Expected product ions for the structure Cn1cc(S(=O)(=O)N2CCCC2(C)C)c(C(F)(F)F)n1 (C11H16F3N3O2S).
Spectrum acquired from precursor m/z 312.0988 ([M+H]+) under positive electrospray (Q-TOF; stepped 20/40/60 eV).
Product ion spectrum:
strong (>30%): 83.086 [C6H11+] 212.995 [C5H4F3N2O2S+] 242.021 [C6H7F3N3O2S+]
medium (5-30%): 146.030 222.014 [C6H6F2N3O2S+] 312.100 [C11H17F3N3O2S+]
weak (<5%): 149.033 [C5H4F3N2+] 170.003 [C5H4N3O2S+] 190.993
